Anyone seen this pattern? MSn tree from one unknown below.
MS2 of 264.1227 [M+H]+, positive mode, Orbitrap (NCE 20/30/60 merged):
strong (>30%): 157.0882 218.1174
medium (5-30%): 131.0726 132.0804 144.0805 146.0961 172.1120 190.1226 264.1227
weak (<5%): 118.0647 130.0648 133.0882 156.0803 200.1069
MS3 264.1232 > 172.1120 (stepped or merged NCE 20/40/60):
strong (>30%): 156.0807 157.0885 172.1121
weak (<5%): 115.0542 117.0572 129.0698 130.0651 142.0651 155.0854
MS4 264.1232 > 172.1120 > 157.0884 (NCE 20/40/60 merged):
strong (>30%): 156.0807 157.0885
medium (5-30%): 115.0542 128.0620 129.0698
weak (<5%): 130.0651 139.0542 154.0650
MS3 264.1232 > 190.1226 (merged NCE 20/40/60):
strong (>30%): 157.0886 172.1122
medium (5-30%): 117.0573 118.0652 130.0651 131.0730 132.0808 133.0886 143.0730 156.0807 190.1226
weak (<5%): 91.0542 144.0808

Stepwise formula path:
C14H18NO4+ -(C2H4O4)-> C12H14N+ -(CH3)-> C11H11N+
C14H18NO4+ -(C2H2O3)-> C12H16NO+
Composition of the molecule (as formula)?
C14H17NO4
Elucidated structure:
c12ccccc1N(CC(C)(O)C(=O)O)C(=O)C2(C)C
